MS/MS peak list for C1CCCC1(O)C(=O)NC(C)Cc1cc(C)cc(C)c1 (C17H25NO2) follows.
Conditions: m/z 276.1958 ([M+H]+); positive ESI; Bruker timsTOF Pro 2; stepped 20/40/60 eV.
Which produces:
```text
  (91.055; 13)
  (95.050; 3)
  (103.055; 3)
  (104.062; 3)
  (105.070; 4)
  (112.076; 3)
  (117.070; 4)
  (119.086; 100)
  (147.117; 57)
  (164.144; 6)
  (190.123; 3)
  (230.191; 3)
  (258.186; 10)
  (276.196; 6)
```
